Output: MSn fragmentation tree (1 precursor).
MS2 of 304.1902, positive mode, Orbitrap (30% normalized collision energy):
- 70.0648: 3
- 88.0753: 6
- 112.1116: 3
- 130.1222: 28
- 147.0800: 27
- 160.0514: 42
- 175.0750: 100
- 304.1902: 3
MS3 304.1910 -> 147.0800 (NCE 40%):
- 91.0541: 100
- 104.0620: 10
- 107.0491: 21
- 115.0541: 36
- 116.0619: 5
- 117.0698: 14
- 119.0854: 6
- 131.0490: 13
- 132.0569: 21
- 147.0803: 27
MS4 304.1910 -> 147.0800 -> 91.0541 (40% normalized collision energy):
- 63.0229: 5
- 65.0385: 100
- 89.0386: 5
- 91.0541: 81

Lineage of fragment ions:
C18H26NO3+ -(C8H15NO2)-> C10H11O+ -(C3H4O)-> C7H7+
ADDUCT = [M+H]+
FORMULA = C18H25NO3
SMILES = COc1ccc(C2CC2C(=O)N2CCC(C)OC(C)C2)cc1
